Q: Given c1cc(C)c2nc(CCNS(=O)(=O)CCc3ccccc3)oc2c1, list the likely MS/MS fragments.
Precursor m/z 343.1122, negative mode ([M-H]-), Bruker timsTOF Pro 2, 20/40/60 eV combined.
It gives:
high [above 30% of base peak]: 146.0608 [C9H8NO-]. mid [5-30%]: 131.0376 [C8H5NO-], 145.0524 [C9H7NO-], 175.0875 [C10H11N2O-]. low [below 5%]: 144.0451 [C9H6NO-], 239.0502.
